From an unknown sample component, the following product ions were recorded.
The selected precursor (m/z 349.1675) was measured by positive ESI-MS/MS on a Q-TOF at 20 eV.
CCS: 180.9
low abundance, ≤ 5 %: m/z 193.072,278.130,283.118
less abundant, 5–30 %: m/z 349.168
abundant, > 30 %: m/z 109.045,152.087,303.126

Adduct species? [M+H]+. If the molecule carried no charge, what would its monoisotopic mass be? 348.1598. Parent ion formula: C17H22FN4O3+. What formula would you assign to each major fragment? 303.126 C15H16FN4O2+; 193.072 C8H9N4O2+; 152.087 C9H11FN+; 109.045 C7H6F+. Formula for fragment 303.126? C15H16FN4O2+. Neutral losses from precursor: C2H6O (ethanol) to 303.126. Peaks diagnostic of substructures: 109.045 = fluorobenzyl. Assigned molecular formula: C17H21FN4O3. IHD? 9. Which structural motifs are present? ester, amide, tertiary amine, benzene ring, pyrazole, aryl fluoride. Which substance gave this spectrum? ethyl 5-(2-{[(4-fluorophenyl)methyl](methyl)amino}acetamido)-1-methyl-1H-pyrazole-4-carboxylate. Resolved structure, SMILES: Cn1ncc(C(=O)OCC)c1NC(=O)CN(C)Cc1ccc(F)cc1.
